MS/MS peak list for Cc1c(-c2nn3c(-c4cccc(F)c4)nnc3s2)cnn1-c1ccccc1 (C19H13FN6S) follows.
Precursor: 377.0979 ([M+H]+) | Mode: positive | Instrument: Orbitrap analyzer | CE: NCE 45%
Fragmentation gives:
• 118.065 56%
• 122.040 9%
• 143.060 6% <C9H7N2+>
• 155.060 25% <C10H7N2+>
• 156.055 4%
• 156.068 12%
• 170.071 14%
• 181.063 4%
• 182.071 18%
• 184.087 6%
• 197.082 100%
• 201.048 13%
